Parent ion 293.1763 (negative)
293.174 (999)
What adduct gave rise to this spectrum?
[M-H]-
Give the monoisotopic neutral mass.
294.1831
Molecular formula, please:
C17H26O4
Instrument:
Orbitrap ID-X
CE:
20% (normalized)
